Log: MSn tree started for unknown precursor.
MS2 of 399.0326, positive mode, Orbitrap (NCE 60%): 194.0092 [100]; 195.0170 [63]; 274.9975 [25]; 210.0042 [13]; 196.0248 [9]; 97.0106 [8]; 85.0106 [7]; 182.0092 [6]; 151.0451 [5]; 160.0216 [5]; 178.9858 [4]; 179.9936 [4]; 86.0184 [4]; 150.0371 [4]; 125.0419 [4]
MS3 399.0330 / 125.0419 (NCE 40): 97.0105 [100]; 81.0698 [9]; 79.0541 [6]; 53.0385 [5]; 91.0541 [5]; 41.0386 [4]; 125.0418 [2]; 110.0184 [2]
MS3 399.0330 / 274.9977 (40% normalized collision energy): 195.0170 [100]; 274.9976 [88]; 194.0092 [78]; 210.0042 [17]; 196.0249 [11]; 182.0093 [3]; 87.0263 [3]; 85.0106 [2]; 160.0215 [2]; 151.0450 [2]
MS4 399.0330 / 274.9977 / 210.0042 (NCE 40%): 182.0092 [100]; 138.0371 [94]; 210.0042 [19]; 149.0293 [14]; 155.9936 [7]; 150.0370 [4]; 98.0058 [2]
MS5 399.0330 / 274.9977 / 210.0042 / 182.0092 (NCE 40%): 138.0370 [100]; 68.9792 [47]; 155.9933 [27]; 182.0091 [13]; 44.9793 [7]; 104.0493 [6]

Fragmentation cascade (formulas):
C16H19N2O2S4+, minus C9H10N2O2S3 gives C7H9S+
C16H19N2O2S4+, minus C7H8S gives C9H11N2O2S3+
Q: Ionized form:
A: [M+H]+
Q: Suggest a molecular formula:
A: C16H18N2O2S4
Q: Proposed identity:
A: 5-(4-ETHYL-1,3-THIAZOL-2-YL)-N-[1-(THIOPHEN-2-YL)PROPYL]THIOPHENE-2-SULFONAMIDE
Q: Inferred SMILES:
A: c1(C(CC)NS(=O)(=O)c2ccc(-c3nc(CC)cs3)s2)cccs1
